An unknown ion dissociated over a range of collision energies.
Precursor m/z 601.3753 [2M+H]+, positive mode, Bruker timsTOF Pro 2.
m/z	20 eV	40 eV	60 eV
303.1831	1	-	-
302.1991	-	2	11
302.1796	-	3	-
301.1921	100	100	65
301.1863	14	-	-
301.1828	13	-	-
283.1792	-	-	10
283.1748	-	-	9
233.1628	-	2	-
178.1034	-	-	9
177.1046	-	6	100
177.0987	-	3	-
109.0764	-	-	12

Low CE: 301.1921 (C18H25N2O2+) most intense. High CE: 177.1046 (C10H13N2O+) most intense.
Q: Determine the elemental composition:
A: C18H24N2O2
Q: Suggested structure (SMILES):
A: O=C(Nc1cccc(NC(=O)CC2CCCCC2)c1)C1CC1
Q: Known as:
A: N-[3-(2-cyclohexylacetamido)phenyl]cyclopropanecarboxamide
